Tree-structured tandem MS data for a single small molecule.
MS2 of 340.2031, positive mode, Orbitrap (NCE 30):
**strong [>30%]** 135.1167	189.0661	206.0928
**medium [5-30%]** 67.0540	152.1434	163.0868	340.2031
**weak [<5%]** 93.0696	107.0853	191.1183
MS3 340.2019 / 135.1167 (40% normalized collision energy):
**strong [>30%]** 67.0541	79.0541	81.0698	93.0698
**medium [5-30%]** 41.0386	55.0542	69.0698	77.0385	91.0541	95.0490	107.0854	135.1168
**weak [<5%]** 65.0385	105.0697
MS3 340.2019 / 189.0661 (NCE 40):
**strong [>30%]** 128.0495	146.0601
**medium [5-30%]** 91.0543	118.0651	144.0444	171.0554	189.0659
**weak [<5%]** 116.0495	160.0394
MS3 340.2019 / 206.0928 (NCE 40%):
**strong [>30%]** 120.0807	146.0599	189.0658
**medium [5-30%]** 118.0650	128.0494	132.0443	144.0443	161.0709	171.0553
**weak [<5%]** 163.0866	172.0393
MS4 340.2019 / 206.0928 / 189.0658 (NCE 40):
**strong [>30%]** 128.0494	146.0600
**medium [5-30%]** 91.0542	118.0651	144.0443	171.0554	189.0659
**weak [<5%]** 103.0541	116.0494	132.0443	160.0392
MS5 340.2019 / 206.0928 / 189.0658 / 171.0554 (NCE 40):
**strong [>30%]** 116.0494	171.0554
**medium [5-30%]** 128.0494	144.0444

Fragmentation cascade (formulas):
C20H26N3O2+, minus C10H11N3O2 gives C10H15+
C20H26N3O2+, minus C10H17N gives C10H9N2O2+
C20H26N3O2+, minus C10H14 gives C10H12N3O2+, minus H3N gives C10H9N2O2+, minus H2O gives C10H7N2O+
Adduct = [M+H]+
Formula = C20H25N3O2
Smiles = O=C(Nc1ccc2c(c1)C(=O)NCC2)NC1CC2CC1C1CCCC21
